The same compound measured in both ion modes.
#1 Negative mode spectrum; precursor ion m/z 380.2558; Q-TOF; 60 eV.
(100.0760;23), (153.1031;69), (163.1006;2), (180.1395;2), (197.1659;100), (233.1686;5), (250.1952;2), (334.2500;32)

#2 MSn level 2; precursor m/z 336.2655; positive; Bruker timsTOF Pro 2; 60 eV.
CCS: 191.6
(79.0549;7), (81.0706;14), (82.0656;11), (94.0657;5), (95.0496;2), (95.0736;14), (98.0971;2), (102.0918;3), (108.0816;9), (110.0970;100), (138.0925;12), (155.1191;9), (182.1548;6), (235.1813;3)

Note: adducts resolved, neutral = 335.2576 from 380.2558 as [M+HCOO]-; 335.2582 from 336.2655 as [M+H]+.
So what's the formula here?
C19H33N3O2
Give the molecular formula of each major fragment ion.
from the [M+H]+ precursor, 138.0925 C8H12NO+; 110.0970 C7H12N+; 95.0736 C6H9N+; 82.0656 C5H8N+; 81.0706 C6H9+
Report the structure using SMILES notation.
CC(C)(C)C(=O)NC1CCCC1CNC(=O)C1CN2CCC1CC2
